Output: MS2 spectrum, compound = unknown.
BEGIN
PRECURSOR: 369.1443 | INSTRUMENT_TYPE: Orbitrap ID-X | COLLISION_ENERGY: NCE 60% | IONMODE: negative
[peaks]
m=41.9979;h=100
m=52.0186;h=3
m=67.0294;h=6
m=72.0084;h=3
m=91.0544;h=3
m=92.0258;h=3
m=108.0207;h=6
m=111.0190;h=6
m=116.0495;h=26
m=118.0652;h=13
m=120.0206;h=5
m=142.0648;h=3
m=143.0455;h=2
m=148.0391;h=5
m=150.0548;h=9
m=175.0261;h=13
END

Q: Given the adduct [M-H]-, what is the neutral mass? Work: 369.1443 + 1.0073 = 370.1516 Da.
formula_candidates=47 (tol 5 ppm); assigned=C20H22N2O5; error=-3.5 ppm; rdbe=11
Fragment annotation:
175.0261 C9H5NO3-, loss of C11H16NO2
150.0548 C8H8NO2-, loss of C12H13NO3
118.0652 C8H8N-, loss of C12H13NO5
116.0495 C8H6N-, loss of C12H15NO5
41.9979 CNO-, loss of C19H21NO4; cyanate
Pretty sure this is COC(=O)C(Cc1ccccc1)NC(=O)CNC(=O)c1ccc(OC)cc1 - formula checks out as C20H22N2O5.
